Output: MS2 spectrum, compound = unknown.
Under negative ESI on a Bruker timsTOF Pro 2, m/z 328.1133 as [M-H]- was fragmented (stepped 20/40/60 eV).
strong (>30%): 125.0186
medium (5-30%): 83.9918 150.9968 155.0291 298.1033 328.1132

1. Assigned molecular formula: C17H19N3O2S
2. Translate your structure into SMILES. O=C(Nc1nc2c(s1)COCC2)NC(c1ccccc1)C1CC1
